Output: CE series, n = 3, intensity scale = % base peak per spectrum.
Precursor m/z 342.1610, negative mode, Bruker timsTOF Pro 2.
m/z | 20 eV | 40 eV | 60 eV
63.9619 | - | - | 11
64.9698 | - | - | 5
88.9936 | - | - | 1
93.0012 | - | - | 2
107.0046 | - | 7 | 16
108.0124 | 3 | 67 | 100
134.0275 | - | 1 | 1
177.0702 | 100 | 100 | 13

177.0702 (C6H13N2O2S-) dominates at low energy and 108.0124 (C2H6NO2S-) at high energy.
Which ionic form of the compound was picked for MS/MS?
[M-H]-
Q: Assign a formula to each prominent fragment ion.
177.0702 C6H13N2O2S-, 108.0124 C2H6NO2S-, 63.9619 O2S-
Composition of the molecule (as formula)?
C14H25N5O3S
Connectivity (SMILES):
O=S(=O)(NCC)C1CCN(C(=O)Nc2cnn(C(C)(C)C)c2)C1
